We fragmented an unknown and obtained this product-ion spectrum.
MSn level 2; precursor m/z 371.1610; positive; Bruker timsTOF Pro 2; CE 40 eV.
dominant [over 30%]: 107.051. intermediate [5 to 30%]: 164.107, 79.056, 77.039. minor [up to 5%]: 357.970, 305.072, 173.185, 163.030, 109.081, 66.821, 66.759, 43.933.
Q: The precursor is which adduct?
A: [M+H]+
Q: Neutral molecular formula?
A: C20H22N2O5
Q: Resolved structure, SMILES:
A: CCN(CC(=O)Nc1ccc2c(c1)OCCO2)C(=O)COc1ccccc1
Q: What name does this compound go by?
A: N-{[(2,3-dihydro-1,4-benzodioxin-6-yl)carbamoyl]methyl}-N-ethyl-2-phenoxyacetamide
